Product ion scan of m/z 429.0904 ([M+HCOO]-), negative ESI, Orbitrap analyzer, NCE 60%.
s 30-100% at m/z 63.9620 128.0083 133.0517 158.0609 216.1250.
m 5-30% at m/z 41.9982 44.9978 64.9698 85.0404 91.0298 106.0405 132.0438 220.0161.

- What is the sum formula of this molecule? C17H21ClN2O4S
- Write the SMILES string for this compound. CN(C(=O)CNC(=O)C=Cc1cccc(Cl)c1)C1CCS(=O)(=O)CC1
